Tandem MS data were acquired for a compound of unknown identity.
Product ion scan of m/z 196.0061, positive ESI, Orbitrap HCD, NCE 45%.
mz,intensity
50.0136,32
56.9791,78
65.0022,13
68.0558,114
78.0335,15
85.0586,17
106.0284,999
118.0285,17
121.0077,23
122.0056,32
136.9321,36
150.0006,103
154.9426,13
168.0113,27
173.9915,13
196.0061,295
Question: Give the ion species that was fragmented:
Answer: [M+H]+
Question: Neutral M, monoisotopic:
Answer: 194.9990
Question: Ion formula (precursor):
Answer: C8H6NO3S+
Question: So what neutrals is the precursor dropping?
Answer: CH2O2 (formic acid (or H2O + CO)) to 150.0006
Question: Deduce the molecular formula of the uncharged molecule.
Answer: C8H5NO3S
Question: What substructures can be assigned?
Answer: carboxylic acid, furan, thiazole
Question: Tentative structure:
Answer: O=C(O)c1csc(-c2ccco2)n1
